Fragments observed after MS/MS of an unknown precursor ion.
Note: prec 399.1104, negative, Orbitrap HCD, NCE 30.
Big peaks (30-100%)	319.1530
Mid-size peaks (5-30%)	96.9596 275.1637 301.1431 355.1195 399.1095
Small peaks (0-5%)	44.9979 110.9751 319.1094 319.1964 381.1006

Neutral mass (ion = [M-H]-): 399.1104 + 1.0073 = 400.1177 Da.
Q: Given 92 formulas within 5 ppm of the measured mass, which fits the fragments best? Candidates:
C19H25FO4S2 -0.4 ppm, 94%
C13H25ClN4O6S -1.6 ppm, 96%
C18H24O8S -3.8 ppm, 97%
Equal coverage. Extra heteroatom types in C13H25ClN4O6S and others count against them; C18H24O8S stands (-3.8 ppm, RDBE 7).
Taking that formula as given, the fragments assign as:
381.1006 C18H21O7S-, loss of water (H2O)
355.1195 C17H23O6S-, loss of carbon dioxide (CO2)
319.1530 C18H23O5-, loss of sulfur trioxide (O3S)
301.1431 C18H21O4-, loss of H2O4S
275.1637 C17H23O3-, loss of CO5S
96.9596 HO4S-, loss of C18H22O4; hydrogen sulfate
Here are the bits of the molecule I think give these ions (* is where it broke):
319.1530 *Oc1cc(O)c2c(c1)C=CCCCC(O)CCCC(C)OC2=O
301.1431 *c1cc(O)c2c(c1)C=CCCCC(O)CCCC(C)OC2=O
96.9596 *OS(=O)(=O)O
Q: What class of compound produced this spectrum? Organic acids and derivatives / Organic sulfuric acids and derivatives
Verdict: CC1CCCC(O)CCCC=Cc2cc(OS(=O)(=O)O)cc(O)c2C(=O)O1 (formula C18H24O8S).
